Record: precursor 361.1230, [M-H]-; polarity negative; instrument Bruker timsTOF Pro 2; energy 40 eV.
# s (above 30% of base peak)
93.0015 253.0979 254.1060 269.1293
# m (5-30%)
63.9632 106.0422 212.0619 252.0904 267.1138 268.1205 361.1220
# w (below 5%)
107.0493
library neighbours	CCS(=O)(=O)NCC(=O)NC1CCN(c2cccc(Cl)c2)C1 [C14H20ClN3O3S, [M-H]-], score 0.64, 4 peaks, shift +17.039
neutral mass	362.1300
candidate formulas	C18H22N2O4S (+0.7 ppm), C24H17F3 (+5.6 ppm), C12H22ClF3N4O3 (-8.2 ppm); 102 CHNOPSFCl formulas within 10 ppm
formula	C18H22N2O4S
precursor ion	C18H21N2O4S-
fragments	269.1293 C16H17N2O2-; 254.1060 C15H14N2O2-; 253.0979 C15H13N2O2-
smiles	CCS(=O)(=O)Nc1ccc(NC(=O)c2ccc(C)c(OC)c2)cc1C
